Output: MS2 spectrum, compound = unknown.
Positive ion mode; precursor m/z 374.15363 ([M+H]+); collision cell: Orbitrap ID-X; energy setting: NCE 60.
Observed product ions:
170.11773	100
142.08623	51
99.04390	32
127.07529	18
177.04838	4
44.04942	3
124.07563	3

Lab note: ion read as [M+H]+, so M = 374.15363 - 1.0073 = 373.1464 Da.
Candidates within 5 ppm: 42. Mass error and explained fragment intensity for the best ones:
C14H26F2NO6P -0.6 ppm, 100%
C13H22F3N3O6 +0.8 ppm, 100%
C19H23N3O3S +0.9 ppm, 100%
C11H19N9O6 +1.4 ppm, 100%
C18H25ClFNO4 +2.0 ppm, 100%
The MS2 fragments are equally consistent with C19H23N3O3S and with C11H19N9O6; C19H23N3O3S is the formula (+0.9 ppm, RDBE 10).
Observed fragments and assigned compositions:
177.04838 C9H9N2S+, loss of C10H15NO3
170.11773 C9H16NO2+, loss of C10H8N2OS
142.08623 C7H12NO2+, loss of C12H12N2OS
127.07529 C7H11O2+, loss of C12H13N3OS
99.04390 C5H7O2+, loss of C14H17N3OS
44.04942 C2H6N+, loss of C17H18N2O3S
Solution: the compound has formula C19H23N3O3S and SMILES CCOC(=O)C1CCCN(CC(=O)Nc2nc(-c3ccccc3)cs2)C1.
Isomers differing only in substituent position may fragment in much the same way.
